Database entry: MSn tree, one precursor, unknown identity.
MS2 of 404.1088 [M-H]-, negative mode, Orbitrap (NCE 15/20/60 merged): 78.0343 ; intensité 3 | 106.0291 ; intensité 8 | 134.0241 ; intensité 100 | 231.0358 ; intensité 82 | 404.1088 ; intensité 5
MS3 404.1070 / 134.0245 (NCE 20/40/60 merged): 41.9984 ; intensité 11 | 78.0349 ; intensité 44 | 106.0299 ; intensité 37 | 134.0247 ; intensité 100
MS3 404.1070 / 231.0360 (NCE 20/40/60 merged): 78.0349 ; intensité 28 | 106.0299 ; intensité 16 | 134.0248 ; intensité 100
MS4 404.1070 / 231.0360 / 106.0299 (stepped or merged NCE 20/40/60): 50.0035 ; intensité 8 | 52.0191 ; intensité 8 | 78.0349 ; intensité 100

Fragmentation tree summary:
C22H18N3O3S-, minus C15H14N2OS gives C7H4NO2-
C22H18N3O3S-, minus C10H9N2O gives C12H9NO2S-, minus C6H5OS gives C6H4NO-
Q: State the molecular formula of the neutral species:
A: C22H19N3O3S
Q: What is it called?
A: N-(4-{[5-(2-METHYLPHENYL)-1,3,4-OXADIAZOL-2-YL]METHOXY}PHENYL)-2-(THIOPHEN-2-YL)ACETAMIDE
Q: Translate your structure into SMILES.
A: c1cccc(C)c1-c1nnc(COc2ccc(NC(=O)Cc3cccs3)cc2)o1
